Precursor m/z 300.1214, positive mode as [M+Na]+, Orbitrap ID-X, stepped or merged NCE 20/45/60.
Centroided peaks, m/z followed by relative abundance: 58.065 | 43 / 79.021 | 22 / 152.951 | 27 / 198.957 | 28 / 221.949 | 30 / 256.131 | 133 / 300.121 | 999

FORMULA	C15H19NO4
PRECURSOR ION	C15H19NNaO4+
FRAGMENTS	256.131 C14H19NNaO2+; 58.065 C3H8N+
SMILES	CC(=CC(=O)CC12C(=O)OC3(C)CCC1CC32)C(N)=O
NAME	Pinthunamide
